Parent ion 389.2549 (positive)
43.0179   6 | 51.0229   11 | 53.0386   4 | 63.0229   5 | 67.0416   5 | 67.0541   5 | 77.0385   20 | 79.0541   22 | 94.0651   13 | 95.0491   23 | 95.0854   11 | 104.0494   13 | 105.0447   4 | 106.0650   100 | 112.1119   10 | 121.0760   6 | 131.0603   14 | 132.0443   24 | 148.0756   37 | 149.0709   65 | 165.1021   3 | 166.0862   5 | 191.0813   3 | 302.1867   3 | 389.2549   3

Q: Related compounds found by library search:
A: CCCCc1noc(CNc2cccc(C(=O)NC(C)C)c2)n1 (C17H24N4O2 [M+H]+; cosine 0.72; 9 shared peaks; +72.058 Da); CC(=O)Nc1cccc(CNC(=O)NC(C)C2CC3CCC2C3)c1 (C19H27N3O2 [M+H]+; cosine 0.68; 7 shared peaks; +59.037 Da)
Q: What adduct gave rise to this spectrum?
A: [M+H]+
Q: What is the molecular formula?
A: C21H32N4O3
Q: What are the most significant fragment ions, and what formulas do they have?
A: 149.0709 C8H9N2O+, 148.0756 C9H10NO+, 132.0443 C8H6NO+, 106.0650 C7H8N+, 95.0491 C6H7O+
Q: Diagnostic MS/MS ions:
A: 77.0385 = phenyl
Q: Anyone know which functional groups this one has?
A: amide, tertiary amine, urea, benzene ring, morpholine
Q: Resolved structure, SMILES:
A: O=C(NCc1cccc(NC(C)=O)c1)NCC1(N2CCOCC2)CCCCC1
Q: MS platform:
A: Orbitrap ID-X, MSn scans merged into one pseudo-MS2
Q: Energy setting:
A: stepped or merged NCE 20/30/40/60
